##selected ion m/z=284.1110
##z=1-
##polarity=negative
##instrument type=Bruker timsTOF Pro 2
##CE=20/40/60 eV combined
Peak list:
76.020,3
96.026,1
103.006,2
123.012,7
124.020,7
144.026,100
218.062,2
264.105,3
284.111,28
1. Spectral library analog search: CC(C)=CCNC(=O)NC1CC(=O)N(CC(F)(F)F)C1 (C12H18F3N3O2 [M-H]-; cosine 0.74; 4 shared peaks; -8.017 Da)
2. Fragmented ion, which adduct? [M-H]-
3. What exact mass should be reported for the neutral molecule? 285.1176
4. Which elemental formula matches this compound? C14H17F2NO3
5. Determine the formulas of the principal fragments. 144.026 C6H4F2NO-, 124.020 C6H3FNO-, 123.012 C6H2FNO-
6. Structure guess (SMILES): CCOC1CC(CC(=O)Nc2c(O)cc(F)cc2F)C1
